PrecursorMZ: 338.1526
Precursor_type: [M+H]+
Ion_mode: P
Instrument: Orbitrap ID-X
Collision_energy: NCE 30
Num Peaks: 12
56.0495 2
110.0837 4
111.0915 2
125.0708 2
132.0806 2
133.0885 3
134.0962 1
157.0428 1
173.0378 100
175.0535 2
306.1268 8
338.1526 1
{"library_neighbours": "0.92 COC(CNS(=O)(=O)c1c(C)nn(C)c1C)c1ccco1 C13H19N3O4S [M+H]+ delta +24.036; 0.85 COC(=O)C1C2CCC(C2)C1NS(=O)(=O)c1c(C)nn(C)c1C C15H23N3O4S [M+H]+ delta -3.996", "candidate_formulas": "C15H25ClFNO4 (-0.9 ppm), C16H23N3O3S (-2.0 ppm), C17H24NO4P (+3.1 ppm), C9H23N9OS2 (-4.1 ppm), C16H21ClFN5 (-4.8 ppm); 23 CHNOPSFCl formulas within 5 ppm", "formula": "C16H23N3O3S", "smiles": "COC(CNS(=O)(=O)c1c(C)nn(C)c1C)c1ccccc1C"}
